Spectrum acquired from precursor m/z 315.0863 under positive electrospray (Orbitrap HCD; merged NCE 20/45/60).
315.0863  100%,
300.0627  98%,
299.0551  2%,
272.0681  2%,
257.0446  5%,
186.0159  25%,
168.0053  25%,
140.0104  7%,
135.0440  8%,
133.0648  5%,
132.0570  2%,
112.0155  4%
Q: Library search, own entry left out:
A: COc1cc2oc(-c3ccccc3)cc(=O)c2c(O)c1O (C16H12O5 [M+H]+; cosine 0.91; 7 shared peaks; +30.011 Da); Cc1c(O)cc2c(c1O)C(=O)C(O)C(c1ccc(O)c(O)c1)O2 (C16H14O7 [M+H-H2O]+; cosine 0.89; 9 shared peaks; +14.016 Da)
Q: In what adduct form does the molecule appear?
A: [M+H]+
Q: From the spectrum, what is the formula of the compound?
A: C17H14O6
Q: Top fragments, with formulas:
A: 300.0627 C16H12O6+; 257.0446 C14H9O5+; 135.0440 C8H7O2+
Q: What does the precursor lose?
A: CH3 (a methyl radical) to 300.0627
Q: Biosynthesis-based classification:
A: Shikimates and Phenylpropanoids / Flavonoids
Q: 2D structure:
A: O=c1cc(-c2ccc(OC)cc2)oc2cc(O)c(OC)c(O)c12
Q: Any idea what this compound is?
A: Pectolinarigenin
Q: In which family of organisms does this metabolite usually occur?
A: Asteraceae
